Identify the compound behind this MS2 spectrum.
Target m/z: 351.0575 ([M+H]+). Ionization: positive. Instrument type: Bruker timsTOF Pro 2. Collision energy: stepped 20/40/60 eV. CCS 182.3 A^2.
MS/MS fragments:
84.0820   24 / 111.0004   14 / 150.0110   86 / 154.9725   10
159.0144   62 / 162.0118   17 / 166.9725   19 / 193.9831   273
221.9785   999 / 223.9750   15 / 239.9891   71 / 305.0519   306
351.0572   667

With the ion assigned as [M+H]+, the free molecule has mass 351.0575 - 1.0073 = 350.0502.
Taking C16H15ClN2O3S from the 136 candidates at 10 ppm (+2.9 ppm error, RDBE 10).
Explained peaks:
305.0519 C15H14ClN2OS+, loss of formic acid (or H2O + CO) (CH2O2)
221.9785 C10H5ClNOS+, loss of C6H11NO2
193.9831 C9H5ClNS+, loss of C7H11NO3
159.0144 C9H5NS+, loss of C7H11ClNO3
Each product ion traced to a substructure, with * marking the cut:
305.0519 *C1(C)CCN(C(=O)c2csc(-c3cccc(Cl)c3)n2)C1
221.9785 *C(=O)c1csc(-c2cccc(Cl)c2)n1
193.9831 *c1csc(-c2cccc(Cl)c2)n1
159.0144 *c1cccc(-c2nc(*)cs2)c1
Structure: OC(=O)C1(C)CCN(C(=O)c2csc(-c3cccc(Cl)c3)n2)C1 (C16H15ClN2O3S).
